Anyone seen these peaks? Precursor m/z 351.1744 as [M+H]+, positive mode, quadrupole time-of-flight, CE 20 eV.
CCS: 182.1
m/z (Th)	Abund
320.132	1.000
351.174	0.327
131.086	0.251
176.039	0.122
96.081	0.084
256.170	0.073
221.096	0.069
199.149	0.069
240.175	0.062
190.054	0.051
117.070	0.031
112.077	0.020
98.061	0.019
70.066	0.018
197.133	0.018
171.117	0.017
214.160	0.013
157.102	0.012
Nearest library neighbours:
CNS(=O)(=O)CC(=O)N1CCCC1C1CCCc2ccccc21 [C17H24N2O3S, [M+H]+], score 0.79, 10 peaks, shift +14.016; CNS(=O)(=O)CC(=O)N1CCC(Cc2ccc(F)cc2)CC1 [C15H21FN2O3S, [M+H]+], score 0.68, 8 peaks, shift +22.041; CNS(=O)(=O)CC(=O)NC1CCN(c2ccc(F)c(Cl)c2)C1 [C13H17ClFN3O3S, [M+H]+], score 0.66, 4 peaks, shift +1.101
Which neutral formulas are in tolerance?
C8H22ClF3N10 (+0.5 ppm), C18H26N2O3S (+2.0 ppm), C15H24F6O2 (-2.6 ppm), C23H23FO2 (-3.1 ppm), C11H26F3N4O3P (-6.7 ppm); 53 CHNOPSFCl formulas within 10 ppm
From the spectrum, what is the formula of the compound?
C18H26N2O3S
Write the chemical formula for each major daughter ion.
320.132 C17H22NO3S+; 256.170 C17H22NO+; 176.039 C6H10NO3S+; 131.086 C10H11+; 96.081 C6H10N+
Mass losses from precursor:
CH5N (methylamine) to 320.132
Resolved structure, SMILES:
CNS(=O)(=O)CC(=O)N1CCCC1CC1CCCc2ccccc21
